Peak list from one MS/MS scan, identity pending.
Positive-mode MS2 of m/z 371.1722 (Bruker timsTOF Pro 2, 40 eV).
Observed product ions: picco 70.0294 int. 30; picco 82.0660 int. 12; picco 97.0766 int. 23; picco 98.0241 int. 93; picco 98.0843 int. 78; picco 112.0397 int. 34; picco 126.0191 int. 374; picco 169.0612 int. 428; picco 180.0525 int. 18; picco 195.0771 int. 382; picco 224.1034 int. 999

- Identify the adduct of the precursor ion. [M+H]+
- Deduce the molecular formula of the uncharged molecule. C19H22N4O4
- Functional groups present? amide; methoxy; tertiary amine; benzene ring; piperazine
- Structure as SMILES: COc1cc(C(=O)N2CCN(CC(=O)N3CCc4ccccc43)CC2)on1
